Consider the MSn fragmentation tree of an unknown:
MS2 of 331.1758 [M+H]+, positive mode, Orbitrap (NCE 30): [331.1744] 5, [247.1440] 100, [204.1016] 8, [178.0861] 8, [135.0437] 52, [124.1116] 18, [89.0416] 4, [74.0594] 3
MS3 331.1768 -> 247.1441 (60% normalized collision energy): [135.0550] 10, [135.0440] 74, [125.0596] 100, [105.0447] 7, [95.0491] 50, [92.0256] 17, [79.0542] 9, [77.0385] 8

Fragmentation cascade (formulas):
C17H23N4O3+ -(C3H4N2O)-> C14H19N2O2+
formula: C17H22N4O3
name: 1-(3-methoxybenzoyl)-4-[1-(3-methyl-1,2,4-oxadiazol-5-yl)ethyl]piperazine
smiles: COc1cccc(C(=O)N2CCN(C(C)c3nc(C)no3)CC2)c1
